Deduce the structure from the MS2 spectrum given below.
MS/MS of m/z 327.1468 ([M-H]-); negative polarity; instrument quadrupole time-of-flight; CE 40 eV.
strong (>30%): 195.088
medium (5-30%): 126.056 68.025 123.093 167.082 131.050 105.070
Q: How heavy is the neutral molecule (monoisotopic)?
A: 328.1535
Q: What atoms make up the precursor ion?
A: C17H19N4O3-
Q: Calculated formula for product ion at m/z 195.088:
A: C8H11N4O2-
Q: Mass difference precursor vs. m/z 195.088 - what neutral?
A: C9H8O
Q: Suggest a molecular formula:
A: C17H20N4O3
Q: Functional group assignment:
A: carboxylic acid; amide; benzene ring
Q: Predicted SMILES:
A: Cc1ccccc1CC(=O)NC1CC(C(=O)O)CC1n1ccnn1
Q: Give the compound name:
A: (3R,4S)-3-[2-(2-methylphenyl)acetamido]-4-(1H-1,2,3-triazol-1-yl)cyclopentane-1-carboxylic acid
